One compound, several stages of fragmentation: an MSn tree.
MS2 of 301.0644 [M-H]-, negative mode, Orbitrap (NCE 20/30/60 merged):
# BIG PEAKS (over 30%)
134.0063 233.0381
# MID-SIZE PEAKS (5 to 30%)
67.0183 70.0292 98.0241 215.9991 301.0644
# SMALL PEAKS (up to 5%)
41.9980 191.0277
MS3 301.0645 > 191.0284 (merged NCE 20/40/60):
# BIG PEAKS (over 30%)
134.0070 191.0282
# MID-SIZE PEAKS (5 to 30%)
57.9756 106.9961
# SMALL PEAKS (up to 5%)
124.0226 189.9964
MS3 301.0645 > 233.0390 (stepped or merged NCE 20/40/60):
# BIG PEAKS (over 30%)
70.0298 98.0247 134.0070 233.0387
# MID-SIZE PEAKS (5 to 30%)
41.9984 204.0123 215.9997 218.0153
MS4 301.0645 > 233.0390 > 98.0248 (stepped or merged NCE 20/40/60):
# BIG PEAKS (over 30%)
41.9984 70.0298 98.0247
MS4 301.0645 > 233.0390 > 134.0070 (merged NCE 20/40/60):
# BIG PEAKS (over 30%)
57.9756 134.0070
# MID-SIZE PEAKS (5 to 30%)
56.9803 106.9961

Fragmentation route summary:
C15H13N2O3S- -(C6H6O2)-> C9H7N2OS-
C15H13N2O3S- -(C4H4O)-> C11H9N2O2S- -(C7H5NS)-> C4H4NO2-
C15H13N2O3S- -(C4H4O)-> C11H9N2O2S- -(C4H5NO2)-> C7H4NS-
Formula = C15H14N2O3S
Smiles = C(C)(O)(CNC(=O)c1ccc2ncsc2c1)c1ccco1
